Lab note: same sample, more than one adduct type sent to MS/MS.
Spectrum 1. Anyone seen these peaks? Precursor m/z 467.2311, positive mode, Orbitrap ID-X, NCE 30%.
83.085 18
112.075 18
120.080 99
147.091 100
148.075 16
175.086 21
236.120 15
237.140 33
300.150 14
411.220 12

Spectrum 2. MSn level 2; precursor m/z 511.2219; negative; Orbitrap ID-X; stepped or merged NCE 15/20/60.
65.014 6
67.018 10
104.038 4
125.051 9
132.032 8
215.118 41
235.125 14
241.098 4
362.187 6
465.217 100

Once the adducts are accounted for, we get 466.2238 from 467.2311 as [M+H]+, 466.2237 from 511.2219 as [M+HCOO]-.
{"formula": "C23H27FN8O2", "fragments": "from the [M+HCOO]- precursor, 465.217 C23H26FN8O2-, 241.098 C14H13N2O2-, 215.118 C13H15N2O-, 125.051 C6H6FN2-, 67.018 C4H3O-", "smiles": "c1(F)ccc(NC(=O)C2CCN(c3ccc4nnnn4n3)CC2)cc1NC(=O)C1CCCCC1"}
